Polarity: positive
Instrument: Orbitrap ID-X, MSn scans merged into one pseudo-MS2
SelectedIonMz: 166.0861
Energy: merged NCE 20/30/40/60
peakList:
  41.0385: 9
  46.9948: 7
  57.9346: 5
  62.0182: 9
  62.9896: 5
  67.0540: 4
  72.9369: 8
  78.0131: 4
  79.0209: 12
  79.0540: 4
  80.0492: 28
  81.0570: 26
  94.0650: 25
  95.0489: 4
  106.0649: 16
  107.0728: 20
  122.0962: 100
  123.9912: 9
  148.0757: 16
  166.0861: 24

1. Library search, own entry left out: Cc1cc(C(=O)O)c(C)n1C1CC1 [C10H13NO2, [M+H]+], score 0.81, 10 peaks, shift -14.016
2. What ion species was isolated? [M+H]+
3. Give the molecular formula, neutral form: C9H11NO2
4. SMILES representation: Cc1c(C(=O)O)ccn1C1CC1
